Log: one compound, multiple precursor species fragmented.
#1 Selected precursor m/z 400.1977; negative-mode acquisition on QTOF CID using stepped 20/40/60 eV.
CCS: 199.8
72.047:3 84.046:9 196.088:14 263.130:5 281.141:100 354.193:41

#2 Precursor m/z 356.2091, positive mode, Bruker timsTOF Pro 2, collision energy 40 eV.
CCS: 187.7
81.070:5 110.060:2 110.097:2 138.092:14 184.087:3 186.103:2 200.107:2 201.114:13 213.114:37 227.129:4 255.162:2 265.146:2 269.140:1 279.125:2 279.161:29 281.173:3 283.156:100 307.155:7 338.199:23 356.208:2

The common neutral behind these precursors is 355.1995 from 400.1977 as [M+HCOO]-; 355.2018 from 356.2091 as [M+H]+.
Question: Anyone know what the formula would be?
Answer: C19H25N5O2
Question: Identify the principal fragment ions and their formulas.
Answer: from the [M+H]+ precursor, 338.199 C19H24N5O+; 283.156 C16H19N4O+; 279.161 C17H19N4+; 213.114 C12H13N4+; 138.092 C8H12NO+
Question: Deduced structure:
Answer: C1CN(c2nc(-c3ccncc3)nc(C)c2C)CC(O)(CC(=O)NC)C1
